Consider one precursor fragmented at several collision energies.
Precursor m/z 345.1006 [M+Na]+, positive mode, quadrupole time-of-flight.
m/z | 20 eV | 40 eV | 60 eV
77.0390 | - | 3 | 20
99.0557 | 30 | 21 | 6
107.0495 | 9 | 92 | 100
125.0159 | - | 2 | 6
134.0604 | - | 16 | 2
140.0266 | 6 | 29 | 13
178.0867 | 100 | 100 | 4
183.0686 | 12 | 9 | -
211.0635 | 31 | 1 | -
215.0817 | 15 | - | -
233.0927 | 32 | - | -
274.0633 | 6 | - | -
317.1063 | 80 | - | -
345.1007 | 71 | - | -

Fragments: 317.1063 C13H18N4NaO2S+; 215.0817 C12H11N2O2+; 134.0604 C8H8NO+; 99.0557 C4H7N2O+; 77.0390 C6H5+
Formula: C14H18N4O3S
Smiles: NC(=O)CSc1ccccc1NC(=O)CN1CCNC(=O)C1
